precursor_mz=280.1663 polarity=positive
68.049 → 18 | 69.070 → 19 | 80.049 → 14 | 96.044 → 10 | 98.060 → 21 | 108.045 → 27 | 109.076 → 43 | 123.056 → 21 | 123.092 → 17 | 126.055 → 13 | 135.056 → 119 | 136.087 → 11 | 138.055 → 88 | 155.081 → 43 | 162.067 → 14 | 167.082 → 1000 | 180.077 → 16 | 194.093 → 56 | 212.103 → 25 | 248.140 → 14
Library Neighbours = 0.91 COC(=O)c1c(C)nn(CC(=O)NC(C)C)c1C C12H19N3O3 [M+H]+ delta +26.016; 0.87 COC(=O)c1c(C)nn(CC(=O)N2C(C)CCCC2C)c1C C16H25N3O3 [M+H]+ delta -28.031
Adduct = [M+H]+
Candidate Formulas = C11H22FN3O4 (-1.5 ppm), C14H21N3O3 (+2.6 ppm), C12H26NO4P (-3.3 ppm), C13H26ClNO3 (-3.9 ppm); 11 CHNOPSFCl formulas within 10 ppm
Formula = C14H21N3O3
Smiles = n1(CC(=O)NC2CCCC2)nc(C)c(C(=O)OC)c1C
Instrument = Bruker timsTOF Pro 2
Collision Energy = 40 eV
Ccs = 171.9
